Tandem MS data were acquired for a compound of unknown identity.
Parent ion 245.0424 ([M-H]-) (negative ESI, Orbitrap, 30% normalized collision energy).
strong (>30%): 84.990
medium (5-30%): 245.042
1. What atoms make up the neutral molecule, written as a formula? C11H9F3O3
2. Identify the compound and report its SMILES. O=C(O)C1CC1c1ccc(OC(F)(F)F)cc1
